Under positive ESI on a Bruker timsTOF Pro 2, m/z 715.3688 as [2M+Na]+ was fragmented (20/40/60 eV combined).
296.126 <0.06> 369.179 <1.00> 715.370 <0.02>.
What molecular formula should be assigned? C19H26N2O4
Calculated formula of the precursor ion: C38H52N4NaO8+
Write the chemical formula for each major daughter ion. 369.179 C19H26N2NaO4+; 296.126 C16H19NNaO3+
Resolved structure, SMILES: CNC(=O)CC1(O)CCCN(C(=O)c2cccc3c2OCC3(C)C)C1
